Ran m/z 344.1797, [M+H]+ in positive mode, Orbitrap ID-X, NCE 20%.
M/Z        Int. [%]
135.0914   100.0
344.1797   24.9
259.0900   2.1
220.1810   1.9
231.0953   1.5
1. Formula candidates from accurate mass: C13H24F3N3O4 (+1.6 ppm), C19H25N3OS (+1.7 ppm), C17H30NO2PS (-3.1 ppm), C24H22FN (-3.5 ppm), C18H30ClNOS (-3.6 ppm); 20 CHNOPSFCl formulas within 5 ppm
2. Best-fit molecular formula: C19H25N3OS
3. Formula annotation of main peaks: 135.0914 C8H11N2+
4. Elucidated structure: Cn1nc(CN(C(=O)Cc2cccs2)C2CCCC2)cc1C1CC1
